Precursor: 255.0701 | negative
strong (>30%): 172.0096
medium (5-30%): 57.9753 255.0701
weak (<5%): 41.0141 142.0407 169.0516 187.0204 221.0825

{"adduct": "[M-H]-", "formula": "C13H12N4S", "groups": "thioether, benzene ring, indole", "smiles": "C=C(C)CSc1nnc2c(n1)[nH]c1ccccc12", "name": "Rbin-1", "instrument": "Orbitrap ID-X", "collision_energy": "NCE 30%"}
